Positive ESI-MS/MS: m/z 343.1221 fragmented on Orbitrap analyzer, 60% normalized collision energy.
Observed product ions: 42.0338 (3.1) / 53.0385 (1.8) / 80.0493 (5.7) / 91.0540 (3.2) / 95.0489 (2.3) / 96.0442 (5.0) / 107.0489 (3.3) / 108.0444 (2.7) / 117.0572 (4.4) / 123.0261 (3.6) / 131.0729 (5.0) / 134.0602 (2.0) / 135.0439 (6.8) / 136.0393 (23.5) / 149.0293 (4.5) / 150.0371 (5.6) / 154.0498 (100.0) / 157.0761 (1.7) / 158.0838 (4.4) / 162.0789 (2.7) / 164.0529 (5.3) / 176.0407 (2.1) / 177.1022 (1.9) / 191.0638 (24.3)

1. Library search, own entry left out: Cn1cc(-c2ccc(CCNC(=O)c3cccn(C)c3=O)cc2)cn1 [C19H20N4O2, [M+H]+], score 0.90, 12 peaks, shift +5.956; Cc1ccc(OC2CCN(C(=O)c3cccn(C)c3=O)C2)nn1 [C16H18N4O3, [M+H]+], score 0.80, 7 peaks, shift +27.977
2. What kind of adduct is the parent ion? [M+H]+
3. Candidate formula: C17H18N4O2S
4. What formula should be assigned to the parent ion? C17H19N4O2S+
5. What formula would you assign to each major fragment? 191.0638 C10H11N2S+, 136.0393 C7H6NO2+, 80.0493 C5H6N+
6. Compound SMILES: Cn1cc(-c2ccc(CCNC(=O)c3cccn(C)c3=O)s2)cn1
